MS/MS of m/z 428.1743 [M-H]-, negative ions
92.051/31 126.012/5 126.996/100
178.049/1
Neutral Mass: 429.1819
Candidate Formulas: C23H28ClN3O3 (-0.8 ppm), C24H23N5O3 (+3.5 ppm), C13H28F5N5O3S (-4.0 ppm); 129 CHNOPSFCl formulas within 10 ppm
Formula: C23H28ClN3O3
Name: 2-(4-chlorophenoxy)-2-methyl-N-{1-[(phenylcarbamoyl)methyl]piperidin-4-yl}propanamide
Smiles: N1(CC(=O)Nc2ccccc2)CCC(NC(=O)C(C)(C)Oc2ccc(Cl)cc2)CC1
Instrument: Bruker timsTOF Pro 2
Collision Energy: 60 eV
Ccs: 203.1
